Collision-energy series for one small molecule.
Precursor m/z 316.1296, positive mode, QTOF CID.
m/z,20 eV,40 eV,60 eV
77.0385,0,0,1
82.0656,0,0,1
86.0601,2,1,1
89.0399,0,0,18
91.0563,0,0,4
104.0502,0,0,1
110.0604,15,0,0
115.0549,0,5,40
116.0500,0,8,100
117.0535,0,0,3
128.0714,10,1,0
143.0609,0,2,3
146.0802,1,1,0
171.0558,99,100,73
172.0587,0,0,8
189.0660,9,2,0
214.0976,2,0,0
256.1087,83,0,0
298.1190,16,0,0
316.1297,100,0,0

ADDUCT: [M+H]+
FORMULA: C16H17N3O4
SMILES: O=C(O)CC1CN(C(=O)c2cc(-c3ccccc3)[nH]n2)CCO1
